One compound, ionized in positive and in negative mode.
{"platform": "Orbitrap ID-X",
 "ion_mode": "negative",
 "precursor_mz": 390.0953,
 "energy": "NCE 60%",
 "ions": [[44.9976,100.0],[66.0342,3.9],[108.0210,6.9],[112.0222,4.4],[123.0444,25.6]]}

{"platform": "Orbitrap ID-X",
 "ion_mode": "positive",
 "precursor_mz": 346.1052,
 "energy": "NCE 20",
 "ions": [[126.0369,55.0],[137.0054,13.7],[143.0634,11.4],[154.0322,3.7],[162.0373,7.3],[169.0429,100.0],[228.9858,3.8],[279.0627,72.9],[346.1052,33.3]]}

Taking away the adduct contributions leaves 345.0971 from 390.0953 as [M+HCOO]-, 345.0979 from 346.1052 as [M+H]+.
formula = C17H19N3OS2
fragments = from the [M+H]+ precursor, 279.0627 C13H15N2OS2+, 169.0429 C7H9N2OS+, 143.0634 C6H11N2S+, 137.0054 C7H5OS+, 126.0369 C6H8NS+
smiles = Cc1csc(CCNC(=O)CC(c2ccsc2)n2cccc2)n1
name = EiM08-39271
